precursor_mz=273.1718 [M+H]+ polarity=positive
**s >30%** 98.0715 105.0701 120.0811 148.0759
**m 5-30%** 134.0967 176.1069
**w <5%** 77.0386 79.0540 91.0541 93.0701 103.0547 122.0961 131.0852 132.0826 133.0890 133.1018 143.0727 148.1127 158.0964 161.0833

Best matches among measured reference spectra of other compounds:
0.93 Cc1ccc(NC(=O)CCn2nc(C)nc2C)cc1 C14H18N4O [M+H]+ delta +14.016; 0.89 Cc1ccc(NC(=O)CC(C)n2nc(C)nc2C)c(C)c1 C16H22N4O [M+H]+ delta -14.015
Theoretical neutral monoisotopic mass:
272.1637
Which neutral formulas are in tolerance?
C15H20N4O (+3.0 ppm), C13H25N2O2P (-3.1 ppm), C10H20F4N4 (+7.8 ppm), C8H17FN10 (+8.7 ppm), C12H24N4OS (-9.4 ppm); 11 CHNOPSFCl formulas within 10 ppm
What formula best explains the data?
C15H20N4O
What's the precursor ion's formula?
C15H21N4O+
Peak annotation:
176.1069 C11H14NO+; 148.0759 C9H10NO+; 120.0811 C8H10N+; 105.0701 C8H9+; 98.0715 C4H8N3+
Annotated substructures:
amide, benzene ring
Compound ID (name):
3-(3,5-dimethyl-1H-1,2,4-triazol-1-yl)-N-(2,4-dimethylphenyl)propanamide
What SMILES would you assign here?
Cc1ccc(NC(=O)CCn2nc(C)nc2C)c(C)c1
Instrument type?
Bruker timsTOF Pro 2
Which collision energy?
40 eV
Collision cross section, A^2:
169.6
